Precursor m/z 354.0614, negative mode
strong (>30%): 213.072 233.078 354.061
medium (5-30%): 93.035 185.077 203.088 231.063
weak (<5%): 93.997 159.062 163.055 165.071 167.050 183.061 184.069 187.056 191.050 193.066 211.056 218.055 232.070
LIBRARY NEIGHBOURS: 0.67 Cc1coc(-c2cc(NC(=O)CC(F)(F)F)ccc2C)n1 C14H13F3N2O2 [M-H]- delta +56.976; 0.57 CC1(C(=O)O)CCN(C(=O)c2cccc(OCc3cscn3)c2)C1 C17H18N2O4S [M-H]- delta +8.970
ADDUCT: [M-H]-
FORMULA: C16H15F2NO4S
FRAGMENTS: 233.078 C14H11F2O-; 231.063 C14H9F2O-; 213.072 C14H10FO-
SMILES: CC(C(=O)NS(C)(=O)=O)c1ccc(-c2ccc(O)c(F)c2)c(F)c1
INSTRUMENT: Orbitrap ID-X, MSn scans merged into one pseudo-MS2
COLLISION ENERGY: stepped or merged NCE 20/30/40/60
